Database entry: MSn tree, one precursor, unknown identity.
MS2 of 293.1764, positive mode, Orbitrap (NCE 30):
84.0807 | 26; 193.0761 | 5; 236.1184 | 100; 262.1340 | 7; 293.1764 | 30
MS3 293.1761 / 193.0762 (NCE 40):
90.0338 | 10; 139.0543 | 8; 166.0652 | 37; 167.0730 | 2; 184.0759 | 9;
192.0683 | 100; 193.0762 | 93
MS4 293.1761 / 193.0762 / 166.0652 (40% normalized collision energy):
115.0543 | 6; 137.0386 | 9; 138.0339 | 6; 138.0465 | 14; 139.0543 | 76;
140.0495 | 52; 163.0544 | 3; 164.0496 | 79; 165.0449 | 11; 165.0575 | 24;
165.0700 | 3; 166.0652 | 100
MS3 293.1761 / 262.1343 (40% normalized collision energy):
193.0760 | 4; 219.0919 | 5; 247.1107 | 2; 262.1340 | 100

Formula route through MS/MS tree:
C18H21N4+, minus C5H12N2 gives C13H9N2+, minus CHN gives C12H8N+
C18H21N4+, minus CH5N gives C17H16N3+
1. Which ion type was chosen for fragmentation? [M+H]+
2. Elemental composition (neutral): C18H20N4
3. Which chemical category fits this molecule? Organoheterocyclic compounds > Benzodiazepines > Dibenzodiazepines
4. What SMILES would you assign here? C1CN(C)CCN1C1=Nc2ccccc2Nc2ccccc21
5. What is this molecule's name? Deschloroclozapine
